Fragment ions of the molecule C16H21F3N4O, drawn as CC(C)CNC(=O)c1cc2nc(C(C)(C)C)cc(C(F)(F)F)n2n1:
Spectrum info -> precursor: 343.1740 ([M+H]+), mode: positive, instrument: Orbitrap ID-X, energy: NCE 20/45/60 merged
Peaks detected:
strong (>30%): 343.1738 288.0956
medium (5-30%): 273.0719 269.1007 227.0666 57.0696
weak (<5%): 287.1114 270.0854 244.1051 226.0589
